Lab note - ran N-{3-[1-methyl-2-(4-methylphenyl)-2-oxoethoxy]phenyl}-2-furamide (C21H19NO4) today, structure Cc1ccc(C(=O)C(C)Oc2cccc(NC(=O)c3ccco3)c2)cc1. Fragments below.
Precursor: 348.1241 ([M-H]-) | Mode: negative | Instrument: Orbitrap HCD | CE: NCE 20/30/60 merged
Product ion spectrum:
41.998 4 CNO-
111.008 3
134.025 12 C7H4NO2-
144.046 6 C9H6NO-
147.033 15
158.025 2
172.040 21 C10H6NO2-
173.048 23 C10H7NO2-
200.035 26 C11H6NO3-
201.042 100 C11H7NO3-
202.050 7 C11H8NO3-
348.123 68 C21H18NO4-
